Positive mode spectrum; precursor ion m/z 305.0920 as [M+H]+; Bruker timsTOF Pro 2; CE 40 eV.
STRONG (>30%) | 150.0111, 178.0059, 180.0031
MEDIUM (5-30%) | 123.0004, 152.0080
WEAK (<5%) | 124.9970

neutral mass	304.0839
formula	C13H13ClN6O
precursor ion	C13H14ClN6O+
smiles	CC(NC(=O)c1cc2cc(Cl)ccc2[nH]1)c1nnnn1C
name	5-chloro-N-[1-(1-methyl-1H-1,2,3,4-tetrazol-5-yl)ethyl]-1H-indole-2-carboxamide
